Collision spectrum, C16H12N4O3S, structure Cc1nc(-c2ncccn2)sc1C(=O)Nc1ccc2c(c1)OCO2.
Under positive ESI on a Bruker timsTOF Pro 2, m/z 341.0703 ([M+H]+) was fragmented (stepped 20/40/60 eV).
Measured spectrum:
73.0108   6, 106.0402   12
134.0717   5, 137.0171   5
176.0279   7 "C8H6N3S+", 178.0440   56 "C8H8N3S+"
204.0231   14 "C9H6N3OS+", 341.0715   100 "C16H13N4O3S+"
CCS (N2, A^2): 174.6
